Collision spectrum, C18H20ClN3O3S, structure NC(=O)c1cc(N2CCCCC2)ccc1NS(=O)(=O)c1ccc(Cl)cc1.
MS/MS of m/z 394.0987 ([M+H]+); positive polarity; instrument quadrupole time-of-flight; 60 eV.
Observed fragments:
173.108 [100] [C11H13N2+]
174.116 [95] [C11H14N2+]
145.077 [75] [C9H9N2+]
131.061 [57]
185.108 [45] [C12H13N2+]
174.083 [27]
173.071 [20] [C10H9N2O+]
157.089 [18] [C11H11N+]
202.111 [17]
146.097 [17]
133.076 [15] [C8H9N2+]
118.053 [14] [C7H6N2+]
159.093 [13]
201.103 [13] [C12H13N2O+]
184.099 [13]
147.104 [13]
CCS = 192.1
